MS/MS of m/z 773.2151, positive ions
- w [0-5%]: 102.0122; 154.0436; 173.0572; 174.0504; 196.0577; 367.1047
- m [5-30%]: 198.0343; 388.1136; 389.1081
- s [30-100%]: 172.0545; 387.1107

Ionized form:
[2M+H]+
Proposed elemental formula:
C16H17F3N4O2S
Tentative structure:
O=C(NCCc1ccc(C(F)(F)F)cc1)Nc1nnc(C2CCCO2)s1
Which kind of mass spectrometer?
Bruker timsTOF Pro 2
Energy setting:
stepped 20/40/60 eV
Collision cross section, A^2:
260.9
